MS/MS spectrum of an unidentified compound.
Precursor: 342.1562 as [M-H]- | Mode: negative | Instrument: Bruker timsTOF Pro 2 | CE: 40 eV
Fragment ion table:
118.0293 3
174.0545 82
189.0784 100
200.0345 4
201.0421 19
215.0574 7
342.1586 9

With [M-H]- as the ion type, we get M = 342.1562 + 1.0073 = 343.1635.
Exam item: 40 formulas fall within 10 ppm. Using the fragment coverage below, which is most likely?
C12H22ClN9O -0.3 ppm, 100%
C13H25F3N3O2P -0.5 ppm, 97%
C17H21N5O3 -2.8 ppm, 100%
C15H20F3N5O +4.3 ppm, 100%
C15H26N3O4P -7.6 ppm, 98%
Parsimony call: C17H21N5O3 (-2.8 ppm, RDBE 10) beats C12H22ClN9O, which covers the fragments equally but needs more heteroatom kinds.
Observed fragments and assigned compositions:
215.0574 C10H7N4O2-, loss of C7H13NO
201.0421 C9H5N4O2-, loss of C8H15NO
189.0784 C9H9N4O-, loss of C8H11NO2
Putative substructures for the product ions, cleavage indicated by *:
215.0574 *C(=O)Nc1nnc(-c2ccccc2OC)[nH]1
201.0421 *Oc1ccccc1-c1nnc(NC(*)=O)[nH]1
189.0784 *Nc1nnc(-c2ccccc2OC)[nH]1
Record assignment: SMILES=COc1ccccc1-c1nnc(NC(=O)CN2CCCCCC2=O)[nH]1; formula=C17H21N5O3
